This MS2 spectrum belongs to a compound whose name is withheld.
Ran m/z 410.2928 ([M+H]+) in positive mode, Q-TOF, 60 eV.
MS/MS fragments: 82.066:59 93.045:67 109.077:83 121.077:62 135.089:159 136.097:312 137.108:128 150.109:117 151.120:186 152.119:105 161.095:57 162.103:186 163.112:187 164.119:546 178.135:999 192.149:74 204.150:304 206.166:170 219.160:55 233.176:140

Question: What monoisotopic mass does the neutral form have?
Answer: 409.2842
Question: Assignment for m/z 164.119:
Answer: C9H14N3+
Question: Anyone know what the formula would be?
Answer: C24H35N5O
Question: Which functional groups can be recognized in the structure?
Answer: amide; tertiary amine; aniline nitrogen; benzene ring; piperazine; pyrimidine
Question: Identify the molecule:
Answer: 2-{4-[6-methyl-2-(propan-2-yl)pyrimidin-4-yl]piperazin-1-yl}-N-[2-methyl-6-(propan-2-yl)phenyl]acetamide
Question: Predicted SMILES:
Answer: C(C(=O)Nc1c(C)cccc1C(C)C)N1CCN(c2cc(C)nc(C(C)C)n2)CC1
